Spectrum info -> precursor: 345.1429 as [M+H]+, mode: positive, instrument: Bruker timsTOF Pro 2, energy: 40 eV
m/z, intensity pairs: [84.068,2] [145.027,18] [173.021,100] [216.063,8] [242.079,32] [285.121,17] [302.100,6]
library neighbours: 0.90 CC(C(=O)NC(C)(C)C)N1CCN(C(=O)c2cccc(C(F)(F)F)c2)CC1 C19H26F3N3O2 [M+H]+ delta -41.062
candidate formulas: C16H19F3N2O3 (+2.5 ppm), C22H20N2S (+2.6 ppm), C12H18F2N8S (+3.8 ppm); 71 CHNOPSFCl formulas within 10 ppm
formula: C16H19F3N2O3
precursor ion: C16H20F3N2O3+
fragments: 302.100 C14H15F3NO3+, 285.121 C14H16F3N2O+, 242.079 C12H11F3NO+, 216.063 C10H9F3NO+, 173.021 C8H4F3O+, 145.027 C7H4F3+
groups: ester, amide, methoxy, tertiary amine, benzene ring, piperazine, trifluoromethyl
smiles: COC(=O)C(C)N1CCN(C(=O)c2cccc(C(F)(F)F)c2)CC1
name: methyl 2-{4-[3-(trifluoromethyl)benzoyl]piperazin-1-yl}propanoate
